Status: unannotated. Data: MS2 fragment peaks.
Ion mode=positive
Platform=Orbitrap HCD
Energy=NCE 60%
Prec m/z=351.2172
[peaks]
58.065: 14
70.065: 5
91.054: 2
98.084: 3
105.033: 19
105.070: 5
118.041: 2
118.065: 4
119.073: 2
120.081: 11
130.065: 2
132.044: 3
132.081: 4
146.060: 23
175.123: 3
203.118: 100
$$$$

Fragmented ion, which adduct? [M+H]+. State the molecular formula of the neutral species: C21H26N4O. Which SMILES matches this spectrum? CN1CCN(c2ccc(C(=O)Nc3ccc(C4CC4N)cc3)cc2)CC1.
